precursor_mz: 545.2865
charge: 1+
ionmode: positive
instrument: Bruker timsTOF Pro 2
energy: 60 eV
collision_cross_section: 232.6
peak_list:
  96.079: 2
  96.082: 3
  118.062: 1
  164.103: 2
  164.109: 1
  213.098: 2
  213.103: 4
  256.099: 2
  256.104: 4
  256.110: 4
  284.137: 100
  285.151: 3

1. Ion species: [2M+Na]+
2. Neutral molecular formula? C14H19N3O2
3. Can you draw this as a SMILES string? C1CN(C(=O)C2CC2)C2(c3nnc(CC)o3)CCC12
4. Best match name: rac-(1R,5R)-2-cyclopropanecarbonyl-1-(5-ethyl-1,3,4-oxadiazol-2-yl)-2-azabicyclo[3.2.0]heptane
